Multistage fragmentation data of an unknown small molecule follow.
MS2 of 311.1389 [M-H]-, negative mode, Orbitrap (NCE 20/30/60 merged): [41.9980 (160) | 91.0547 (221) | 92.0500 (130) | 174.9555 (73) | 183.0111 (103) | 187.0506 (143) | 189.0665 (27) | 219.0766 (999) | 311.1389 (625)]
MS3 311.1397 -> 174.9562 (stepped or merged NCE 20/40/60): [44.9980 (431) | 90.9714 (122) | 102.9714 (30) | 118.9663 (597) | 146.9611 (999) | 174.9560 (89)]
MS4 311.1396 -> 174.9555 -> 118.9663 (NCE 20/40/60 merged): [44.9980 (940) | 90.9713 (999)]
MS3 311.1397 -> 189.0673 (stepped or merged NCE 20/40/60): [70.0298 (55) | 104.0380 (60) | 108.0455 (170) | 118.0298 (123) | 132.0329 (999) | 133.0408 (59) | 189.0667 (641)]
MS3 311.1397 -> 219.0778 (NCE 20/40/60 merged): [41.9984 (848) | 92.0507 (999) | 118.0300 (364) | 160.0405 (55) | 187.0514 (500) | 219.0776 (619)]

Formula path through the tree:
C18H19N2O3- -(C8H10O)-> C10H9N2O2-
C18H19N2O3- -(C7H8)-> C11H11N2O3-
Formula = C18H20N2O3
Smiles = COCCNC(=O)c1cccc(NC(=O)Cc2ccccc2)c1
